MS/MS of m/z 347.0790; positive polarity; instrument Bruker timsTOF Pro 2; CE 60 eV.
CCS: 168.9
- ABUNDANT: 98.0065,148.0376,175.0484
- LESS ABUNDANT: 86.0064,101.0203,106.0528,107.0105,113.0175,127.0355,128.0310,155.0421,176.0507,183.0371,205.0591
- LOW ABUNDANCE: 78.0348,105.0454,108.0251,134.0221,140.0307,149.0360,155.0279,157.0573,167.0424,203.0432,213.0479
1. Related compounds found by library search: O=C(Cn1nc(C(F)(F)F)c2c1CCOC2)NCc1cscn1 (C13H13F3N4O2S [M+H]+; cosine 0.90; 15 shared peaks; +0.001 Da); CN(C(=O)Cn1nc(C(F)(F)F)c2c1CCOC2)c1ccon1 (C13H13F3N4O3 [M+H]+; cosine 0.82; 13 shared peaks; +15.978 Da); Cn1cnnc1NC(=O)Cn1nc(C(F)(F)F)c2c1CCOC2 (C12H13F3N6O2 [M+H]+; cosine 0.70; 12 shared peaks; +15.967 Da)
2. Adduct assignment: [M+H]+
3. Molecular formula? C13H13F3N4O2S
4. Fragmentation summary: 205.0591 C8H8F3N2O+, 203.0432 C8H6F3N2O+, 175.0484 C7H6F3N2+, 106.0528 C6H6N2+, 86.0064 C3H4NS+
5. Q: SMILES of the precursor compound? O=C(Cn1nc(C(F)(F)F)c2c1CCOC2)NCc1nccs1
